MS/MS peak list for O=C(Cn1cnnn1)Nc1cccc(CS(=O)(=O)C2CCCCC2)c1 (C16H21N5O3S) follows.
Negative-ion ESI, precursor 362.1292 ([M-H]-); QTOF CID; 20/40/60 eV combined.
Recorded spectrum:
<mz>105.058</mz><i>31</i> <C7H7N->,<mz>147.048</mz><i>9</i> <C6H11O2S->,<mz>187.075</mz><i>64</i>,<mz>252.107</mz><i>7</i> <C13H18NO2S->,<mz>334.123</mz><i>100</i>,
<mz>362.130</mz><i>41</i> <C16H20N5O3S->
